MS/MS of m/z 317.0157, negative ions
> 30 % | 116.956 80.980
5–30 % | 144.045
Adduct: [M-H]-
Neutral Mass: 318.0230
Candidate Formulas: C15H11ClN2O2S (0.0 ppm), C10H8F2N4O4S (-1.4 ppm), C7H6F4N4O6 (+2.0 ppm), C11H9F6O2P (-4.6 ppm); 46 CHNOPSFCl formulas within 5 ppm
Formula: C15H11ClN2O2S
Fragments: 80.980 C4HS-
Groups: amide, pyridine, furan, thiophene, aryl chloride
Smiles: N(Cc1cncc(-c2ccoc2)c1)C(=O)c1ccc(Cl)s1
Instrument: Orbitrap ID-X
Collision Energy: 60% (normalized)
